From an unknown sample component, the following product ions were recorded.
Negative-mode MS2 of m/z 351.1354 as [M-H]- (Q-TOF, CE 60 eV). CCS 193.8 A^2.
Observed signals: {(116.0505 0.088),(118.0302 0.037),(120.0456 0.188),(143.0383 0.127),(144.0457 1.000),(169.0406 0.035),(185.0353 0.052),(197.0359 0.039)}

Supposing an [M-H]- ion, M works out to 351.1354 + 1.0073 = 352.1427 Da.
Exam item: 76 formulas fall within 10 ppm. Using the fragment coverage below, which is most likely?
C13H20N8O2S -0.9 ppm, 100%
C20H20N2O4 +1.0 ppm, 100%
C17H21FN2O5 -2.2 ppm, 98%
C14H21N6O3P +4.0 ppm, 100%
C13H17FN8O3 +5.4 ppm, 100%
Tied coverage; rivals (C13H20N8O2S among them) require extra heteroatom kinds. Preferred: C20H20N2O4, +1.0 ppm, RDBE 12.
Interpreting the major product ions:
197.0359 C11H5N2O2-, loss of C9H14O2
185.0353 C10H5N2O2-, loss of C10H14O2
169.0406 C10H5N2O-, loss of C10H14O3
144.0457 C9H6NO-, loss of C11H13NO3
143.0383 C9H5NO-, loss of C11H14NO3
116.0505 C8H6N-, loss of C12H13NO4
The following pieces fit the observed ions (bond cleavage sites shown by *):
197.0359 *C(*)NC(=O)c1c[nH]c(=O)c2ccccc12
185.0353 *NC(=O)c1c[nH]c(=O)c2ccccc12
144.0457 *c1c[nH]c(=O)c2ccccc12
143.0383 *c1c[nH]c(=O)c2ccccc12
We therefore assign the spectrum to O=c1[nH]cc(C(=O)NC(CCO)c2ccc(OC)cc2)c2ccccc12, a compound of formula C20H20N2O4.
